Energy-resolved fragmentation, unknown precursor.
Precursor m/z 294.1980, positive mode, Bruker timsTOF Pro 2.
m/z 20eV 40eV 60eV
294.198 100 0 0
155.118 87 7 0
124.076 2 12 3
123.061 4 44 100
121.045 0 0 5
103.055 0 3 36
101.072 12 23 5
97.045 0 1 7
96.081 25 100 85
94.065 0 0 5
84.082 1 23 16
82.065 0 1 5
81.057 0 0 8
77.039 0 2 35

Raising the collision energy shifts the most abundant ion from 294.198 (C16H25FN3O+) to 123.061 (C8H8F+).
By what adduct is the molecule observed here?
[M+H]+
Note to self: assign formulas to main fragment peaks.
155.118 C8H15N2O+, 124.076 C7H10NO+, 123.061 C8H8F+, 101.072 C4H9N2O+, 96.081 C6H10N+, 84.082 C5H10N+
Molecular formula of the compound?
C16H24FN3O
SMILES:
CNC(=O)CN1CCC(NCc2ccc(C)c(F)c2)CC1
Library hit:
2-(4-{[(3-fluoro-4-methylphenyl)methyl]amino}piperidin-1-yl)-N-methylacetamide
